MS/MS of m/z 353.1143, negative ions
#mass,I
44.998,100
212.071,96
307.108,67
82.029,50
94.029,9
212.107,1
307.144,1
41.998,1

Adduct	[M+HCOO]-
Formula	C18H16N2O3
Precursor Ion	C19H17N2O5-
Neutral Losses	CH2O2 (formic acid from the adduct) to 307.108
Groups	amide, benzene ring
Smiles	c1cccc(Oc2ccc(C(=O)NCc3cnoc3C)cc2)c1
Name	N-((5-methylisoxazol-4-yl)methyl)-4-phenoxybenzamide
Instrument	Orbitrap ID-X
Collision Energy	15% (normalized)
